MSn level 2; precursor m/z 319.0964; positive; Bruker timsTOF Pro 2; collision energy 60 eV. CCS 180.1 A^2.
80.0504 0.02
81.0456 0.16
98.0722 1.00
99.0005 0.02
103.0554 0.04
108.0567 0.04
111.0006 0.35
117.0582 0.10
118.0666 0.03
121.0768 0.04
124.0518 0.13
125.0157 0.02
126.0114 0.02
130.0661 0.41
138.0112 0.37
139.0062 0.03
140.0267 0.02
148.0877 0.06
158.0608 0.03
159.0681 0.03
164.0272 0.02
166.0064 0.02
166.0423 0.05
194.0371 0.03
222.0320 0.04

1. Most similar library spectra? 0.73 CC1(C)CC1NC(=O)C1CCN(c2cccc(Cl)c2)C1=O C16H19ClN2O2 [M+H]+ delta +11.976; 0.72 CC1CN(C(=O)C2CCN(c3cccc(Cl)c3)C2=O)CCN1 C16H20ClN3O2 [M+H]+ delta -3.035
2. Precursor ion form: [M+H]+
3. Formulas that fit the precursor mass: C15H15ClN4O2 (+2.4 ppm), C14H15N4O3P (+3.0 ppm), C13H11F5N4 (-4.0 ppm), C21H10N4 (-4.5 ppm), C16H10N6O2 (+8.2 ppm); 75 CHNOPSFCl formulas within 10 ppm
4. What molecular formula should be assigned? C15H15ClN4O2
5. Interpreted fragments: 138.0112 C7H5ClN+; 130.0661 C9H8N+; 98.0722 C4H8N3+
6. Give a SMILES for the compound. Cc1cc(NC(=O)C2CCN(c3ccc(Cl)cc3)C2=O)[nH]n1
